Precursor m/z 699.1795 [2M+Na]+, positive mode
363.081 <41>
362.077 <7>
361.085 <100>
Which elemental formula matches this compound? C15H16ClFN4O2. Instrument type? Bruker timsTOF Pro 2. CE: 40 eV. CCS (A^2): 238.7.
